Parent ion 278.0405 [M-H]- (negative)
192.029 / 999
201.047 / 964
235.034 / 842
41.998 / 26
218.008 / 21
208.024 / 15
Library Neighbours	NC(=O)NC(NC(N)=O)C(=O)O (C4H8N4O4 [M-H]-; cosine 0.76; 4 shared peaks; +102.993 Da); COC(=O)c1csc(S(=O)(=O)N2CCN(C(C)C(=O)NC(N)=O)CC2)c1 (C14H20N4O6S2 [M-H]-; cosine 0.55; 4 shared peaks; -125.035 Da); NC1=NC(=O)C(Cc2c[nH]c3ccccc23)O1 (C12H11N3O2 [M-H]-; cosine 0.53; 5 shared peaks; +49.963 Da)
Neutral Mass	279.0478
Candidate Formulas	C12H10FN3O2S (0.0 ppm), C6H13Cl2F2N5O (+4.5 ppm), C11H9N3O6 (-4.9 ppm); 22 CHNOPSFCl formulas within 5 ppm
Formula	C12H10FN3O2S
Fragments	235.034 C11H8FN2OS-; 192.029 C10H7FNS-
Diagnostic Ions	41.998 = cyanate
Smiles	NC(=O)Nc1sc(-c2ccc(F)cc2)cc1C(N)=O
Name	TPCA-1
Instrument	Orbitrap ID-X
Collision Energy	20% (normalized)
